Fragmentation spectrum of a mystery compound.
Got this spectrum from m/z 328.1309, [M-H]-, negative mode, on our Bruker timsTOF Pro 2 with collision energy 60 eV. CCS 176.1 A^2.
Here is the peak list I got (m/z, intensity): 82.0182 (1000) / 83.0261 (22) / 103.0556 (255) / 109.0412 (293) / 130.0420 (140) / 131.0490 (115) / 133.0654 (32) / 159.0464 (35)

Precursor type [M-H]-; M(neutral) = 328.1309 + 1.0073 = 329.1382 Da.
Candidates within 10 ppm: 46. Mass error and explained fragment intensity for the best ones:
C10H19N9O2S -0.2 ppm, 100%
C14H20FN3O5 -1.6 ppm, 100%
C17H19N3O4 +1.9 ppm, 100%
C15H24NO5P -3.1 ppm, 100%
C12H20ClN7O2 +4.5 ppm, 100%
Result: C17H19N3O4 (+1.9 ppm, RDBE 10). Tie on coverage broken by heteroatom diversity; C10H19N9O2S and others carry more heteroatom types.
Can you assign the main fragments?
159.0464 C10H7O2-, loss of C7H11N3O2
133.0654 C9H9O-, loss of C8H9N3O3
131.0490 C9H7O-, loss of C8H11N3O3
109.0412 C5H5N2O-, loss of C12H13NO3
103.0556 C8H7-, loss of C9H11N3O4
82.0182 C3H2N2O-, loss of C14H16NO3
Annotated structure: 2-(1,3-dihydro-2-benzofuran-5-yl)-N-[(3S,4S)-4-(1H-pyrazol-4-yloxy)oxolan-3-yl]acetamide (C17H19N3O4), O=C(Cc1ccc2c(c1)COC2)NC1COCC1Oc1cn[nH]c1
